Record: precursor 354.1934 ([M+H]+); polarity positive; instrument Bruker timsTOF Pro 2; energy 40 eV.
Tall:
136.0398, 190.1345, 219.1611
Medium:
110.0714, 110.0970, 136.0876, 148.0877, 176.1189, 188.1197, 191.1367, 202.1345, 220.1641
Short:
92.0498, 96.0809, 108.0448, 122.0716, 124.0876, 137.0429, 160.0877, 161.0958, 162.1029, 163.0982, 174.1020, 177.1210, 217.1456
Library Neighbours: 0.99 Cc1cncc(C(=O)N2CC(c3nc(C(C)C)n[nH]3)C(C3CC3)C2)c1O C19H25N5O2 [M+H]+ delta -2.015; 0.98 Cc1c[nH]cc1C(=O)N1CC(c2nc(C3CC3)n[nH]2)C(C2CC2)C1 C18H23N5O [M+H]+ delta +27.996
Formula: C19H23N5O2
Fragments: 219.1611 C12H19N4+; 202.1345 C12H16N3+; 190.1345 C11H16N3+; 176.1189 C10H14N3+; 148.0877 C8H10N3+; 136.0398 C7H6NO2+; 110.0970 C7H12N+; 110.0714 C5H8N3+
Smiles: Cc1cncc(C(=O)N2CC(c3nc(C4CC4)n[nH]3)C(C3CC3)C2)c1O
